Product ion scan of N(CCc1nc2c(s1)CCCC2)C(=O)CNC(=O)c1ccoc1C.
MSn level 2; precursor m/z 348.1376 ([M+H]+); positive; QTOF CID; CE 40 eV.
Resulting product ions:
strong (>30%): 109.029 [C6H5O2+] 154.069 [C8H12NS+] 166.069 [C9H12NS+]
medium (5-30%): 183.096 [C9H15N2S+]
weak (<5%): 138.056 [C7H8NO2+] 193.080 [C10H13N2S+]
